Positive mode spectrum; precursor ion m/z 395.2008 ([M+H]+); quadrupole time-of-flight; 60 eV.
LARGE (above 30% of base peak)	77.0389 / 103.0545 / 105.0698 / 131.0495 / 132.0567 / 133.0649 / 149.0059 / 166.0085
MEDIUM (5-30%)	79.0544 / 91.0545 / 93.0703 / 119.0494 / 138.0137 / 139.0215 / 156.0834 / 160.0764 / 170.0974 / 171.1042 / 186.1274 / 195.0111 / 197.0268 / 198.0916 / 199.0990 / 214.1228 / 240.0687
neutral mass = 394.1926
precursor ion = C20H31N2O4S+
fragments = 133.0649 C9H9O+; 131.0495 C9H7O+; 103.0545 C8H7+
diagnostic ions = 77.0389 = phenyl
formula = C20H30N2O4S
rdbe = 7
groups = amide; sulfonamide; benzene ring; pyrrolidine
smiles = CCOC1CC2(CCN(C(=O)c3cc(C)c(C)c(S(=O)(=O)N(C)C)c3)C2)C1
